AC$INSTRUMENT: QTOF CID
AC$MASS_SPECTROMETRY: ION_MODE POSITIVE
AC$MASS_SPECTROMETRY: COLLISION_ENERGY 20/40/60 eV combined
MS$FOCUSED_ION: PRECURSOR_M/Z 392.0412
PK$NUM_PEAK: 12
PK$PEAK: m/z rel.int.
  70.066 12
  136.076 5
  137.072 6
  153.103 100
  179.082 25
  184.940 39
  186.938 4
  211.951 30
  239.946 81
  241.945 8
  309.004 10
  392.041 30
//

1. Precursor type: [M+H]+
2. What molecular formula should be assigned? C17H15BrFN3O2
3. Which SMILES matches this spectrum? Cc1cc(C2CCCN2C(=O)c2cc3c(F)cc(Br)cc3[nH]2)no1
4. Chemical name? 6-bromo-4-fluoro-2-[2-(5-methyl-1,2-oxazol-3-yl)pyrrolidine-1-carbonyl]-1H-indole
